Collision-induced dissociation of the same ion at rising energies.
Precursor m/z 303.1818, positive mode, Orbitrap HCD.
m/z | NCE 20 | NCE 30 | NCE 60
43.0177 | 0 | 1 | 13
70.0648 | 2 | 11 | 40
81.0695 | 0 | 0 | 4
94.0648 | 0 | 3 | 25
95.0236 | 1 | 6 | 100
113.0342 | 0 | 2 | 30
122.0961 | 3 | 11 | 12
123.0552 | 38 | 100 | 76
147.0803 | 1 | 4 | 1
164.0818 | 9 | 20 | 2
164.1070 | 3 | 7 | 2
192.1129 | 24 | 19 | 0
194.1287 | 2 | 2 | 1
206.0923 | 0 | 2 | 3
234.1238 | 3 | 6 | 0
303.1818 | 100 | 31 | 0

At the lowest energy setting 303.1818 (C16H23N4O2+) is the base peak; at the highest, 95.0236 (C4H3N2O+) is.
Note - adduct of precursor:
[M+H]+
MS2 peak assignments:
192.1129 C10H14N3O+; 164.0818 C8H10N3O+; 123.0552 C6H7N2O+; 122.0961 C8H12N+; 95.0236 C4H3N2O+; 94.0648 C6H8N+; 70.0648 C4H8N+
Q: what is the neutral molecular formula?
C16H22N4O2
What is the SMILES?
CCc1onc(C)c1C1CCCN1C(=O)c1ccnn1CC
Title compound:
5-ETHYL-4-[1-(1-ETHYL-1H-PYRAZOLE-5-CARBONYL)PYRROLIDIN-2-YL]-3-METHYL-1,2-OXAZOLE
